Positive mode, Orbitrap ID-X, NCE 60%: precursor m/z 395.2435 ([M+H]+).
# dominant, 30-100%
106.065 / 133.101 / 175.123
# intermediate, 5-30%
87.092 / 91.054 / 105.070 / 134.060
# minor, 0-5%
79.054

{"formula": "C23H30N4O2", "smiles": "Cc1cc(C)c(CNC(=O)N2CCN(C(C(N)=O)c3ccccc3)CC2)c(C)c1"}
